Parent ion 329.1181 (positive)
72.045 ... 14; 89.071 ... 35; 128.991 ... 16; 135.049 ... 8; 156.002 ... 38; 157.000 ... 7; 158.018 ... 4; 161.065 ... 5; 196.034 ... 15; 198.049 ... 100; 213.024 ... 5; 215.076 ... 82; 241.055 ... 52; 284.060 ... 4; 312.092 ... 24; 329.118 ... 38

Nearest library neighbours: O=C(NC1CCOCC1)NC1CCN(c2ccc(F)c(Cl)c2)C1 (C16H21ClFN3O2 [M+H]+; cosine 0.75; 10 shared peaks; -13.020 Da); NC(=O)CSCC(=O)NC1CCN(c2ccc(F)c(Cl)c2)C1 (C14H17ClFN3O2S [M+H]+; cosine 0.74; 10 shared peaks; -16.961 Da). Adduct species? [M+H]+. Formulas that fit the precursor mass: C14H18ClFN4O2 (+1.8 ppm), C14H20N2O5S (+4.7 ppm), C19H20O3S (-7.6 ppm); 65 CHNOPSFCl formulas within 10 ppm. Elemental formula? C14H18ClFN4O2. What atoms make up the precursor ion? C14H19ClFN4O2+. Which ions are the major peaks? 241.055 C11H11ClFN2O+; 215.076 C10H13ClFN2+; 198.049 C10H10ClFN+; 156.002 C7H4ClFN+; 89.071 C3H9N2O+. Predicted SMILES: C1C(NC(=O)NCCC(N)=O)CCN1c1ccc(F)c(Cl)c1. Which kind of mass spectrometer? Bruker timsTOF Pro 2. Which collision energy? 20/40/60 eV combined. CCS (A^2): 175.5.
